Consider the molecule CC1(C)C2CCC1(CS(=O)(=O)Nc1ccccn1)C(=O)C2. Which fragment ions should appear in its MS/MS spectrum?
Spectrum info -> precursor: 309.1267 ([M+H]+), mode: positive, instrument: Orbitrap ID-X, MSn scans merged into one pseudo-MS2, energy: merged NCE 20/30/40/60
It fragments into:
strong (>30%): 291.116 309.126 109.101 151.111 81.070 215.073 227.154 123.116 67.054
medium (5-30%): 93.070 95.060 107.085 133.101 43.018 159.091 105.070
